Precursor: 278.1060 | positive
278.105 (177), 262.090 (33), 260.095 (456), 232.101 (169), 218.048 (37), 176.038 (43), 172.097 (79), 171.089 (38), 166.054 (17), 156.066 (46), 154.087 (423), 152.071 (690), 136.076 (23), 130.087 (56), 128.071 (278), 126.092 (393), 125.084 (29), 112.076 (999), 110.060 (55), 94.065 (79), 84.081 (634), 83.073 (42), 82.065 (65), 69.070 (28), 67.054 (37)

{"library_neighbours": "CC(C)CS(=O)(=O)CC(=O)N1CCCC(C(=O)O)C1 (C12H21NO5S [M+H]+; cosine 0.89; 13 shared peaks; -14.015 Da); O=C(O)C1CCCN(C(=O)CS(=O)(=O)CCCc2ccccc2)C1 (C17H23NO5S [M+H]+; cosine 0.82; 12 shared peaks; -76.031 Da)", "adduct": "[M+H]+", "candidate_formulas": "C6H18Cl2FN7 (+0.9 ppm), C11H19NO5S (+1.2 ppm), C6H14F3N5O4 (-3.8 ppm), C7H13ClFN9 (+7.5 ppm); 26 CHNOPSFCl formulas within 10 ppm", "formula": "C11H19NO5S", "fragments": "152.071 C8H10NO2+; 112.076 C6H10NO+; 84.081 C5H10N+", "diagnostic_ions": "84.081 = tetrahydropyridinium (piperidine type)", "groups": "carboxylic acid; amide; sulfone; piperidine", "name": "1-[2-(propane-2-sulfonyl)acetyl]piperidine-3-carboxylic acid", "smiles": "CC(C)S(=O)(=O)CC(=O)N1CCCC(C(=O)O)C1", "instrument": "Bruker timsTOF Pro 2", "collision_energy": "20/40/60 eV combined", "ccs": "156.8"}
